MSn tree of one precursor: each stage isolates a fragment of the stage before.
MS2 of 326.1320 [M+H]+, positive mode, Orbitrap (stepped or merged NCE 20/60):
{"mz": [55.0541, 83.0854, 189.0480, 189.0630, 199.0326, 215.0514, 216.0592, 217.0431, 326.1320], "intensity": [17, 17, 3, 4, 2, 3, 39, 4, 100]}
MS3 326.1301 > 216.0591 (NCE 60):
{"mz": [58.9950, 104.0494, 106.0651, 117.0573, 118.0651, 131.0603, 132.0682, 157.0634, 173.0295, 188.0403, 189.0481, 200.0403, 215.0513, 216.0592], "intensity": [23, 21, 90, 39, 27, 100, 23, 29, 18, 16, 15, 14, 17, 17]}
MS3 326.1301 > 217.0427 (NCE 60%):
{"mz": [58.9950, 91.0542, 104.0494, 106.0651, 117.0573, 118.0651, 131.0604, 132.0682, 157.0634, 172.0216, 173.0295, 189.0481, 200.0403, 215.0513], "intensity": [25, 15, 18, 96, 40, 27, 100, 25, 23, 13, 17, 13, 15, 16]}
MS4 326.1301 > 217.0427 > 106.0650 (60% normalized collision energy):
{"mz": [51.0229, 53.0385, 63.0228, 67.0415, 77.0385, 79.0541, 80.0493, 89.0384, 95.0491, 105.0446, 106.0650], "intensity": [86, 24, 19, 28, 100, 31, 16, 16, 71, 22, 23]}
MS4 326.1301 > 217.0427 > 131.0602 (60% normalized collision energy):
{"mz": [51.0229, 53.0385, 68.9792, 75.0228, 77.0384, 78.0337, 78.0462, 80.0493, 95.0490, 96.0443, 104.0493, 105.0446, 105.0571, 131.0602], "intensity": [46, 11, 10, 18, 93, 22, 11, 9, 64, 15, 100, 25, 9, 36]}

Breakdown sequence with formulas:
C18H20N3OS+ -(C7H10O)-> C11H10N3S+
{"formula": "C18H19N3OS", "smiles": "O=C(Nc1ccc(-c2cn3ccsc3n2)cc1)C1CCCCC1"}
